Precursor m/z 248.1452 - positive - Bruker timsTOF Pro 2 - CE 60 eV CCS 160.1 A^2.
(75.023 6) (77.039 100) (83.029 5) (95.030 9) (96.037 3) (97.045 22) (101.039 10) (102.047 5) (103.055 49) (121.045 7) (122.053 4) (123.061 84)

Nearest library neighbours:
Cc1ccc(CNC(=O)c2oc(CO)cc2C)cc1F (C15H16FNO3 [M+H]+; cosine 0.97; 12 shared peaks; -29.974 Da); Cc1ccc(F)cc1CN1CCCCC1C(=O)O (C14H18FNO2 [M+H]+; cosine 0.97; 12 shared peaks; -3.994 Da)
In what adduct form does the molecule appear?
[M+H-H2O]+
What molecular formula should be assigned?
C15H20FNO2
Main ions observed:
123.061 C8H8F+; 97.045 C6H6F+; 77.039 C6H5+
Precursor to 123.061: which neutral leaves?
C7H11NO
Double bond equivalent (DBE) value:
6
Propose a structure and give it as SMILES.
Cc1cc(CNC(=O)CC(C)(O)C2CC2)ccc1F
